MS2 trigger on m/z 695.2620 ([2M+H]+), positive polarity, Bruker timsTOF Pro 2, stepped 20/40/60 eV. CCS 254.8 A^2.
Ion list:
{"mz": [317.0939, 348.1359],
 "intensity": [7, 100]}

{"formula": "C20H17N3O3", "smiles": "CNC(=O)c1cccc(NC(=O)c2cccc(Oc3ccncc3)c2)c1"}
